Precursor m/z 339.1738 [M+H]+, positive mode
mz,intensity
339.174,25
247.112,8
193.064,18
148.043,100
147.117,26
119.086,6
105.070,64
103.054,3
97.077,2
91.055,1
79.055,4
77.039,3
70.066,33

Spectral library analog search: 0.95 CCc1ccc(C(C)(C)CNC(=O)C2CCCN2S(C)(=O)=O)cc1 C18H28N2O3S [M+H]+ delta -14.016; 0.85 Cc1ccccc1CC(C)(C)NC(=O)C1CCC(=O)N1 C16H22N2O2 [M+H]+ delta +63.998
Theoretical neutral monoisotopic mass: 338.1664
Top-ranked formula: C17H26N2O3S
Precursor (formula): C17H27N2O3S+
Class-specific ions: 77.039 = phenyl, 70.066 = pyrrolinium (proline/pyrrolidine immonium)
What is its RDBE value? 6
What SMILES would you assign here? Cc1ccc(C(C)(C)CNC(=O)C2CCCN2S(C)(=O)=O)cc1
Instrument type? Bruker timsTOF Pro 2
CE: 20/40/60 eV combined
Collision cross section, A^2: 177.8
